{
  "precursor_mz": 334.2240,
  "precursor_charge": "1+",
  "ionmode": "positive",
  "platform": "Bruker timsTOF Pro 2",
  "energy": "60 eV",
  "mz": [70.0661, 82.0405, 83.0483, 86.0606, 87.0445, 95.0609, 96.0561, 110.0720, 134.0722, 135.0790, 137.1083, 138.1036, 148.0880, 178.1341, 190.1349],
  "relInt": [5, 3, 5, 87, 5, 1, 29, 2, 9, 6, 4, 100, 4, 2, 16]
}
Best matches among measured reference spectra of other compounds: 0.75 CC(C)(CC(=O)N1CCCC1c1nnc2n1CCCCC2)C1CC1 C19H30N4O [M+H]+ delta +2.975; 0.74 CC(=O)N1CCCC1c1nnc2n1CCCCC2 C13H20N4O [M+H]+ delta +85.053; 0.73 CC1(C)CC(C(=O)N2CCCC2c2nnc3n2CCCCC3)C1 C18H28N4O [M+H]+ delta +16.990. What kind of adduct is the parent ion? [M+H]+. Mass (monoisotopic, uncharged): 333.2165. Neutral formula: C17H27N5O2. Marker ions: 70.0661 = pyrrolinium (proline/pyrrolidine immonium). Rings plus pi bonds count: 7. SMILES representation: CC(=O)NCCCC(=O)N1CCCC1c1nnc2n1CCCCC2. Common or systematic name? N-[4-oxo-4-(2-{5H,6H,7H,8H,9H-[1,2,4]triazolo[4,3-a]azepin-3-yl}pyrrolidin-1-yl)butyl]acetamide.
